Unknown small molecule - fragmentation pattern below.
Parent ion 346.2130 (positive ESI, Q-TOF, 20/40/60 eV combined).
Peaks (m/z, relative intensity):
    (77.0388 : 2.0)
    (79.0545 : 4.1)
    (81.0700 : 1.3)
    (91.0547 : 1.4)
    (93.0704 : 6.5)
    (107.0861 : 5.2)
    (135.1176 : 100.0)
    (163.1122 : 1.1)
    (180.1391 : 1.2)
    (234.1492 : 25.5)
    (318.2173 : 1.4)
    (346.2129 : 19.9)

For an [M+H]+ ion, the uncharged species has mass 346.2130 - 1.0073 = 345.2057 Da.
Formula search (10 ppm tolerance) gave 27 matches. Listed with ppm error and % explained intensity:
C12H27N9OS -0.6 ppm, 100%
C19H27N3O3 +1.4 ppm, 100%
C14H28ClN7O +3.9 ppm, 100%
C15H23N9O +9.2 ppm, 100%
Same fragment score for C19H27N3O3 and C15H23N9O; reported formula C19H27N3O3 (error +1.4 ppm, RDBE 8).
Identify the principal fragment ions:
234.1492 C14H20NO2+, loss of C5H8N2O
135.1176 C10H15+, loss of C9H13N3O3
107.0861 C8H11+, loss of C11H17N3O3
93.0704 C7H9+, loss of C12H19N3O3
79.0545 C6H7+, loss of C13H21N3O3
Everything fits Cc1noc(C)c1NC(=O)CCNC(=O)C12CC3CC(CC(C3)C1)C2, a C19H27N3O3 molecule.
